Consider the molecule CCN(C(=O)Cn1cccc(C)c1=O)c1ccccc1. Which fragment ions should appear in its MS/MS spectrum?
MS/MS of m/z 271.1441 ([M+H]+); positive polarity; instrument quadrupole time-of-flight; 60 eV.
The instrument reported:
(92.049, 100) [C6H6N+],(93.058, 5) [C6H7N+],(94.066, 48) [C6H8N+],(122.059, 26) [C7H8NO+],(150.056, 6) [C8H8NO2+]
CCS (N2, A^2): 157.1
